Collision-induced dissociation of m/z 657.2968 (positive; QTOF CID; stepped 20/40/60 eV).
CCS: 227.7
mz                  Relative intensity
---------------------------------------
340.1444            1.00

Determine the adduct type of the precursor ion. [2M+Na]+
State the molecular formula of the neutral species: C17H20FN3O2
